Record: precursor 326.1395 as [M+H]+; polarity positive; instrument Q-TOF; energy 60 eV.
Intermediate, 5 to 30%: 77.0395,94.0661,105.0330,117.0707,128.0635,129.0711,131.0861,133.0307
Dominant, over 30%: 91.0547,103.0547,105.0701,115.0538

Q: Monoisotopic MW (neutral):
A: 325.1314
Q: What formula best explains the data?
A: C19H19NO4
Q: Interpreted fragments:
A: 115.0538 C9H7+; 105.0701 C8H9+; 103.0547 C8H7+; 91.0547 C7H7+; 77.0395 C6H5+
Q: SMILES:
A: O=C(O)c1cccc(NC(=O)C2(c3ccccc3)CCOCC2)c1
